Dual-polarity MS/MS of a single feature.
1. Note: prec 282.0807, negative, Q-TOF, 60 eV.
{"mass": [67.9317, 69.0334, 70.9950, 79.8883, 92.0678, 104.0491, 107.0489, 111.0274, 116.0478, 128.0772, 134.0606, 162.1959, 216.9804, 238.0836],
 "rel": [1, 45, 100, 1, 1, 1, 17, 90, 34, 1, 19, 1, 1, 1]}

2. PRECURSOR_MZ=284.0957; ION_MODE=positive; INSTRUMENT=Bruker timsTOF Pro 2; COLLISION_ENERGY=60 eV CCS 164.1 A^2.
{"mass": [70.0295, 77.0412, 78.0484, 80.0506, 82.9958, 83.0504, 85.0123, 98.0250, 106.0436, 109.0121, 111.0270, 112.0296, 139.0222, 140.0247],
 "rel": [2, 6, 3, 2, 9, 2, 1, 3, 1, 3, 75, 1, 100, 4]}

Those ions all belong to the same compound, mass 283.0880 from 282.0807 as [M-H]-; 283.0884 from 284.0957 as [M+H]+.
- What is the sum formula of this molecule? C13H17NO4S
- Product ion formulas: from the [M-H]- precursor, 116.0478 C5H8O3-, 111.0274 C6H7S-, 69.0334 C4H5O-
- What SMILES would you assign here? Cc1scc(C(=O)N2CCC(O)(C(=O)O)CC2)c1C
